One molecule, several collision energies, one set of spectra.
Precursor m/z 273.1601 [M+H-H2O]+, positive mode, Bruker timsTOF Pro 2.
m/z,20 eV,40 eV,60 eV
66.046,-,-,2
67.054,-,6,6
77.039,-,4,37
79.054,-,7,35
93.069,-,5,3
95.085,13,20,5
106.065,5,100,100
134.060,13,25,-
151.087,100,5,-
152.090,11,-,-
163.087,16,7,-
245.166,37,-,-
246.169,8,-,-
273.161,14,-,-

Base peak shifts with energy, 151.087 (C8H11N2O+) first, then 106.065 (C7H8N+) at the top of the ramp.
FRAGMENTS: 245.166 C15H21N2O+; 163.087 C9H11N2O+; 151.087 C8H11N2O+; 134.060 C8H8NO+; 106.065 C7H8N+; 95.085 C7H11+; 79.054 C6H7+; 77.039 C6H5+
FORMULA: C16H22N2O3
SMILES: C(NC(=O)c1cc(CC)ccn1)C1(C(=O)O)CCCCC1
